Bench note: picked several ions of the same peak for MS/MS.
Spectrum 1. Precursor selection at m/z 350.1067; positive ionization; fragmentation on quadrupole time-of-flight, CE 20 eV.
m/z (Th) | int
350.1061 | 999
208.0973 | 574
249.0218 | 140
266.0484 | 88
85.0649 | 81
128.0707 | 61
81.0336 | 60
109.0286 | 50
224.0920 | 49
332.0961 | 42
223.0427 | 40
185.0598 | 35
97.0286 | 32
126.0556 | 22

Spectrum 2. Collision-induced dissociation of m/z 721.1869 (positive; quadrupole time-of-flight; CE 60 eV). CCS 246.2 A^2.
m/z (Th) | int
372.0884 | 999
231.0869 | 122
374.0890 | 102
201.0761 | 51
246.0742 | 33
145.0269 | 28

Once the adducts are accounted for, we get 349.0994 from 350.1067 as [M+H]+, 349.0988 from 721.1869 as [2M+Na]+.
FORMULA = C17H19NO5S
FRAGMENTS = from the [M+H]+ precursor, 266.0484 C12H12NO4S+; 249.0218 C12H9O4S+; 208.0973 C11H14NO3+; 128.0707 C6H10NO2+; 85.0649 C5H9O+
SMILES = O=C(NCC1CCCO1)c1occc1CS(=O)(=O)c1ccccc1
